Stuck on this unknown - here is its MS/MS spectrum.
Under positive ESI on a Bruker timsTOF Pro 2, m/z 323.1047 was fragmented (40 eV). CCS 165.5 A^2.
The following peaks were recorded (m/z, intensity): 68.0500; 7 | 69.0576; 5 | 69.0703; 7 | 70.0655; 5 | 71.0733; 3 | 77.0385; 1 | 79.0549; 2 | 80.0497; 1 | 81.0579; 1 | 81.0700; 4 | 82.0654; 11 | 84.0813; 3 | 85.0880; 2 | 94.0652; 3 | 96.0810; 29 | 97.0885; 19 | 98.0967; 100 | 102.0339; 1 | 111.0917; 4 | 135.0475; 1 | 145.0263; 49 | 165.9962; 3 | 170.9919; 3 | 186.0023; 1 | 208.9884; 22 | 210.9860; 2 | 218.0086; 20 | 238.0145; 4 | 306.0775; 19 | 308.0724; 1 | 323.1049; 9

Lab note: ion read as [M+H]+, so M = 323.1047 - 1.0073 = 322.0974 Da.
70 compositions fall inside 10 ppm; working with C13H17F3N2O2S (+3.5 ppm; RDBE 5).
Formulas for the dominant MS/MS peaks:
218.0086 C8H6F2NO2S+, loss of C5H12FN
208.9884 C7H4F3O2S+, loss of C6H14N2
145.0263 C7H4F3+, loss of C6H14N2O2S
98.0967 C6H12N+, loss of C7H6F3NO2S
96.0810 C6H10N+, loss of C7H8F3NO2S
Pretty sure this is O=S(=O)(NCCC1CCNC1)c1ccccc1C(F)(F)F - formula checks out as C13H17F3N2O2S.
